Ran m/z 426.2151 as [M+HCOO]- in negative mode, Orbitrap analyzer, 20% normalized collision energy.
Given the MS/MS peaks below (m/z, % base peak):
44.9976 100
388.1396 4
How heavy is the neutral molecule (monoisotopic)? 381.2165. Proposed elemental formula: C21H27N5O2. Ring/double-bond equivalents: 11. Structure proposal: O=C1CC(Cn2cc(C(=O)NC3CCCCC3)nn2)CN1Cc1ccccc1.
